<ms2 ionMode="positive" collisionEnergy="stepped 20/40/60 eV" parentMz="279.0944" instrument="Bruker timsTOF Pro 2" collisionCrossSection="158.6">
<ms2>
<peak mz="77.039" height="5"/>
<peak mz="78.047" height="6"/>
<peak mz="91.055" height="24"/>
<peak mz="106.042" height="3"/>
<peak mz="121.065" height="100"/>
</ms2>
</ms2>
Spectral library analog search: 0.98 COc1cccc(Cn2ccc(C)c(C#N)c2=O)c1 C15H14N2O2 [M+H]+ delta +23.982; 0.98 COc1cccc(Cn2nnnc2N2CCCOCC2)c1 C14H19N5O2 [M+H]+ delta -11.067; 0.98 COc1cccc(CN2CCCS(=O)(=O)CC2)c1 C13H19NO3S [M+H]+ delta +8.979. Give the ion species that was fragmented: [M+H]+. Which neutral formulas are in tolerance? C14H12F2N2O2 (+1.6 ppm), C8H14N4O7 (+3.1 ppm), C8H15ClN6O3 (-8.2 ppm); 34 CHNOPSFCl formulas within 10 ppm. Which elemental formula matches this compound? C14H12F2N2O2. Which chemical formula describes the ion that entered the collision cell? C14H13F2N2O2+. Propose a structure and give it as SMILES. COc1cccc(CNC(=O)c2ncc(F)cc2F)c1.
